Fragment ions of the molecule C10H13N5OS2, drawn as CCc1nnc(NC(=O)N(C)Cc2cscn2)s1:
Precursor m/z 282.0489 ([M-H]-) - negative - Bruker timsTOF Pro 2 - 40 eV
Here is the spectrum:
112.0100 : 21% C4H4N2S-; 127.0345 : 100% C5H7N2S-; 195.0342 : 14%
Collision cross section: 166.5
